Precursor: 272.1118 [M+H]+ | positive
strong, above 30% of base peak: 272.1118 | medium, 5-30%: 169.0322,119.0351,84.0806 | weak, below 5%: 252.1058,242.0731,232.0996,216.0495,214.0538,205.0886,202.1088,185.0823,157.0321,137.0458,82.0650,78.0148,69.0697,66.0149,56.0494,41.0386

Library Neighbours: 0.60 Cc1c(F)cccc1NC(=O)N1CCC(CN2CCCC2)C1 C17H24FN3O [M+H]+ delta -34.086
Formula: C11H12F3N5
Smiles: FC(F)(F)c1nc(N2CCCCC2)c2[nH]cnc2n1
Instrument: Orbitrap ID-X
Collision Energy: stepped or merged NCE 20/60
